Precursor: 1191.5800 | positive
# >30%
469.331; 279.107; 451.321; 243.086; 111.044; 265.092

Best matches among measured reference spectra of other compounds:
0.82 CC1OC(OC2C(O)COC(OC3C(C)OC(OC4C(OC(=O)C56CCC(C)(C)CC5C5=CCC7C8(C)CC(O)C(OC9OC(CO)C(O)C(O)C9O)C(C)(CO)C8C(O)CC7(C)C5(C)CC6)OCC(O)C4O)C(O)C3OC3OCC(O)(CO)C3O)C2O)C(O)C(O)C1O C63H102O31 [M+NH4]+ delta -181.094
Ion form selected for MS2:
[M+H-H2O]+
What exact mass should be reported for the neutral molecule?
1208.5826
Chemical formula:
C57H92O27
Any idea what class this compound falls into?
Terpene glycosides
Assign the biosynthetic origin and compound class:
Terpenoids > Triterpenoids > Oleanane triterpenoids
Structure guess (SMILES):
CC1OC(OC2C(OC(=O)C34CCC(C)(C)CC3C3=CCC5C6(C)CC(O)C(OC7OC(CO)C(O)C(O)C7O)C(C)(CO)C6C(O)CC5(C)C3(C)CC4)OCC(O)C2O)C(O)C(O)C1OC1OCC(O)C(OC2OCC(O)(CO)C2O)C1O
Title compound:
Butyroside A
Instrument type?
Orbitrap ID-X
Collision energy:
NCE 20
